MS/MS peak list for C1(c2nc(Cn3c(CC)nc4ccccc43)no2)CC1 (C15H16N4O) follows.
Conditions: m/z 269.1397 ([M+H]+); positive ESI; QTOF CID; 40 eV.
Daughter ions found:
92.0500 [111]
118.0530 [34] C7H6N2+
119.0610 [88] C7H7N2+
131.0608 [146] C8H7N2+
133.0764 [32] C8H9N2+
144.0686 [85] C9H8N2+
145.0763 [1000] C9H9N2+
147.0917 [155] C9H11N2+
157.0758 [192] C10H9N2+
159.0921 [607] C10H11N2+
184.0874 [79]
185.0859 [80]
186.1015 [314]
202.0979 [153]
269.1402 [131] C15H17N4O+
